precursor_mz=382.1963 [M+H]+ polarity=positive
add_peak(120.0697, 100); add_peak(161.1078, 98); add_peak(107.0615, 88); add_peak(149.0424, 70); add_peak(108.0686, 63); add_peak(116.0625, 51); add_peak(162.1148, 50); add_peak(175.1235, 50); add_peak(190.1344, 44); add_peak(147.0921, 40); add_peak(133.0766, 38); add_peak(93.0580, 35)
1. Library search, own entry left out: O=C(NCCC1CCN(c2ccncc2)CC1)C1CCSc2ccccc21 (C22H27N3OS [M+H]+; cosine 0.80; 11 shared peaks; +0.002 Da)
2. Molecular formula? C22H27N3OS
3. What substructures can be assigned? amide; thioether; benzene ring; pyridine; piperidine
4. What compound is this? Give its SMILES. CN(CC1CCN(c2ccncc2)CC1)C(=O)C1CCSc2ccccc21
5. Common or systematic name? N-methyl-N-{[1-(pyridin-4-yl)piperidin-4-yl]methyl}-3,4-dihydro-2H-1-benzothiopyran-4-carboxamide
6. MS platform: Bruker timsTOF Pro 2
7. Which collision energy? 60 eV
